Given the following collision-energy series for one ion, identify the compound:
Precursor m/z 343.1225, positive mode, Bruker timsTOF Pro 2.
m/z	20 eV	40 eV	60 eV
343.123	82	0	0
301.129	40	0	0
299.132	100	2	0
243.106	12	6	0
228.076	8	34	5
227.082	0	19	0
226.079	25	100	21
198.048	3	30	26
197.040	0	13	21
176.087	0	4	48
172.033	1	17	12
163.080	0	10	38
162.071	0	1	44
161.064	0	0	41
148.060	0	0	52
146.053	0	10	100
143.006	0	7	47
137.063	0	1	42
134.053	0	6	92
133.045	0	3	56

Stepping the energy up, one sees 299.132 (C15H21ClFN2O+) lose its lead to 146.053 (C10H7F+).
{"adduct": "[M+H]+", "formula": "C16H20ClFN2O3", "smiles": "CCN1CCC(NC(=O)C(C)C(=O)O)C1c1ccc(Cl)c(F)c1"}
